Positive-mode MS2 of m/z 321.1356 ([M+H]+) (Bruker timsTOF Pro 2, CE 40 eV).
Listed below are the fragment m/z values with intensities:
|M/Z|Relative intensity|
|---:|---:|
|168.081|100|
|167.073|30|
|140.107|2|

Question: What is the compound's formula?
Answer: C18H16N4O2
Question: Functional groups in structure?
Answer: amide; benzene ring; pyridine
Question: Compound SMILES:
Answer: Cn1nc(C(=O)NC(c2ccccc2)c2ccccn2)ccc1=O
